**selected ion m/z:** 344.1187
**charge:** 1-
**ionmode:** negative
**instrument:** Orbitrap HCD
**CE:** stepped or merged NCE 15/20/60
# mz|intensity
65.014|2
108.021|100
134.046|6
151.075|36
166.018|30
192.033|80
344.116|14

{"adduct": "[M-H]-", "neutral_mass": "345.1259", "precursor_ion": "C16H18N5O2S-", "formula": "C16H19N5O2S", "rdbe": "10", "class": "Organoheterocyclic compounds > Imidazopyrimidines > Purines and purine derivatives", "groups": "thioether; benzene ring; imidazole; pyrimidine", "smiles": "CCCOc1ccc(OCCSc2nc3ncnc(N)c3[nH]2)cc1"}
